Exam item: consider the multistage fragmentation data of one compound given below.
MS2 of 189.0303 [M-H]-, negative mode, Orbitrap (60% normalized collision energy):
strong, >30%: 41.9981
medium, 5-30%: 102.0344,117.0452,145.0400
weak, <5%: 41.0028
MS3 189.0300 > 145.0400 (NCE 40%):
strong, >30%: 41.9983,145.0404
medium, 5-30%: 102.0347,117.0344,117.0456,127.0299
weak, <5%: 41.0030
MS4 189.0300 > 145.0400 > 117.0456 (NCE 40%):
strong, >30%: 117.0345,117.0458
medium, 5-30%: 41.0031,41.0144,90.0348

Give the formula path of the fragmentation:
C9H5N2O3- -(CO2)-> C8H5N2O- -(CO)-> C7H5N2-
Which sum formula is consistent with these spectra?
C9H6N2O3
Structure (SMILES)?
O=C(O)c1n[nH]c(=O)c2ccccc12
